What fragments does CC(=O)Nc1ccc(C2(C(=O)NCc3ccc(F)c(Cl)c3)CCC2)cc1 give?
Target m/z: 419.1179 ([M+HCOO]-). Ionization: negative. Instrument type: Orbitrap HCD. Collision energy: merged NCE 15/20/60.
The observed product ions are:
(373.112, 100);
(345.080, 4);
(188.071, 2);
(160.076, 18);
(118.066, 6);
(44.998, 27)
